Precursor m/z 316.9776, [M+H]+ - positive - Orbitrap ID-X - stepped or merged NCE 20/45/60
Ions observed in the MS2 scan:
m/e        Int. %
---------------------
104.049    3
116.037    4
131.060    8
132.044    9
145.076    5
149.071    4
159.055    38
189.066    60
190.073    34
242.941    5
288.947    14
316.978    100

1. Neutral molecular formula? C10H9IN2O2
2. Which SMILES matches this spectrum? COC(=O)c1ccc2c(I)n(C)nc2c1
3. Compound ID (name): Methyl 3-iodo-2-methyl-2H-indazole-6-carboxylate
